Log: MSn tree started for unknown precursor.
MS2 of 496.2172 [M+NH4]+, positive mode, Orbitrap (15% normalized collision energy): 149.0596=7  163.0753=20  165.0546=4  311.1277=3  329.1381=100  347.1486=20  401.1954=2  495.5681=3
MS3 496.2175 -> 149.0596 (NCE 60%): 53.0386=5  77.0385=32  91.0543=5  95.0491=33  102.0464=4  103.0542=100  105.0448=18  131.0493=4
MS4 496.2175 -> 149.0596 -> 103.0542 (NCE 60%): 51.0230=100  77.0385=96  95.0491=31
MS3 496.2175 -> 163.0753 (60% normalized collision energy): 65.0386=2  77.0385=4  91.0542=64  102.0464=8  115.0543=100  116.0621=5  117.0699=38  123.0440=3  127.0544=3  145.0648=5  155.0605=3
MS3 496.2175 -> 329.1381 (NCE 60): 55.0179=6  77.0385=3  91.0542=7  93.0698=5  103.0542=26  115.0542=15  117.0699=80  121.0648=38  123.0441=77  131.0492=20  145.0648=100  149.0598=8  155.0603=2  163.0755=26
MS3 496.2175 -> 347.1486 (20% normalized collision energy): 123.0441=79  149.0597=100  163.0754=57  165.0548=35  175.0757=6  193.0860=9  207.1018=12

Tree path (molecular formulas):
C24H34NO10+ -(C15H25NO8)-> C9H9O2+ -(CH2O2)-> C8H7+
C24H34NO10+ -(C14H23NO8)-> C10H11O2+
C24H34NO10+ -(C5H13NO5)-> C19H21O5+
C24H34NO10+ -(C5H11NO4)-> C19H23O6+
FORMULA	C24H30O10
SMILES	O=C(CCc1ccc(O)c(O)c1)CC(CCc1ccc(O)c(O)c1)OC1OCC(O)C(O)C1O
NAME	Oregonin
MAIN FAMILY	Betulaceae
